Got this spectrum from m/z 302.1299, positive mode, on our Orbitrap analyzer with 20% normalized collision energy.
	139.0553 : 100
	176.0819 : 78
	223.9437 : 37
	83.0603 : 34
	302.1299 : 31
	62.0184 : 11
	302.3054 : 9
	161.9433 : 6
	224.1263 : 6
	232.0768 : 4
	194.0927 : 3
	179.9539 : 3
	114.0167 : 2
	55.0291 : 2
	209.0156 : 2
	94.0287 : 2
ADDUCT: [M+H]+
FORMULA: C16H16FN3O2
FRAGMENTS: 176.0819 C9H10N3O+; 139.0553 C8H8FO+
GROUPS: methoxy, benzene ring, aryl fluoride
SMILES: CCc1noc(-c2cccn2Cc2ccc(OC)c(F)c2)n1
NAME: 3-ETHYL-5-{1-[(3-FLUORO-4-METHOXYPHENYL)METHYL]-1H-PYRROL-2-YL}-1,2,4-OXADIAZOLE
